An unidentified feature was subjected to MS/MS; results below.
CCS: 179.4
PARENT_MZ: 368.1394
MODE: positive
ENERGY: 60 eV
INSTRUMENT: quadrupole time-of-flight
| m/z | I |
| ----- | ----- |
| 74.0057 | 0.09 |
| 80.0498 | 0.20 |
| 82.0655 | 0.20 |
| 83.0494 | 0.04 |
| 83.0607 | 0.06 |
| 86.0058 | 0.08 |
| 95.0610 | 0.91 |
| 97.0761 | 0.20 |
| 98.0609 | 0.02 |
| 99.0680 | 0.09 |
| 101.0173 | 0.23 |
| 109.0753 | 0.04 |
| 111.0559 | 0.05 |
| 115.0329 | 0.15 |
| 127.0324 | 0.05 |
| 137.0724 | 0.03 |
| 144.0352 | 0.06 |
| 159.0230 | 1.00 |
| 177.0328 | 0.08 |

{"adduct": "[M+H]+", "fragments": "101.0173 C3H5N2S+, 95.0610 C5H7N2+, 80.0498 C5H6N+", "formula": "C15H21N5O4S", "rdbe": "8", "smiles": "Cc1nc(S(=O)(=O)NCC2CCC(c3nc(C4CC4)no3)O2)cn1C", "name": "N-{[(2R,5S)-5-(3-cyclopropyl-1,2,4-oxadiazol-5-yl)oxolan-2-yl]methyl}-1,2-dimethyl-1H-imidazole-4-sulfonamide"}
